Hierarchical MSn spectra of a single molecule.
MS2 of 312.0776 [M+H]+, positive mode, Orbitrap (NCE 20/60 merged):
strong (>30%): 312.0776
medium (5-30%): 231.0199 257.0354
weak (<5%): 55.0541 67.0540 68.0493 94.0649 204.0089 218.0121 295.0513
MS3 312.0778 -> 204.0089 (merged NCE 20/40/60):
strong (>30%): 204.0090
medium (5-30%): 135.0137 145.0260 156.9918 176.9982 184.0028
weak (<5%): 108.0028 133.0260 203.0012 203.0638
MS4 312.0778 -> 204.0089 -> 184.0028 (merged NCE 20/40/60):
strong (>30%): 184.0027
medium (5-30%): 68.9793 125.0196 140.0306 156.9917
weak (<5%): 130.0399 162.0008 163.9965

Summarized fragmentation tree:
C14H13F3N3S+ -(C6H8N2)-> C8H5F3NS+ -(FH)-> C8H4F2NS+
- Identify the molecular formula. C14H12F3N3S
- SMILES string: C(F)(F)(F)c1ccc2nc(N3CCC(C#N)CC3)sc2c1
